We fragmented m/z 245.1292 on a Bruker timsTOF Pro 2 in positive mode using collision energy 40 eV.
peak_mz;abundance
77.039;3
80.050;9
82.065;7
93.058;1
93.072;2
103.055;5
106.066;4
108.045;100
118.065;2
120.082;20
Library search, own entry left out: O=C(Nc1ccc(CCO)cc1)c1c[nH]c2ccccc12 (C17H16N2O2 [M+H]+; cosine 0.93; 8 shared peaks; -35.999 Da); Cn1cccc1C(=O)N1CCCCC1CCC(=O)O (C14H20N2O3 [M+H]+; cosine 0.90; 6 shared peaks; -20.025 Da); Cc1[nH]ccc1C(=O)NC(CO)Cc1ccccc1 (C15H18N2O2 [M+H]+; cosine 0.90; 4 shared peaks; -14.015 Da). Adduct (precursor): [M+H]+. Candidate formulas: C11H17FN2O3 (-1.6 ppm), C14H16N2O2 (+3.1 ppm), C12H21O3P (-3.7 ppm), C11H20ClF3 (+5.6 ppm), C8H18F2N2O4 (-6.3 ppm); 12 CHNOPSFCl formulas within 10 ppm. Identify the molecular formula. C14H16N2O2. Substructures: amide, alcohol, benzene ring. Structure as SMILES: C(O)Cc1ccc(NC(=O)c2cc[nH]c2C)cc1.
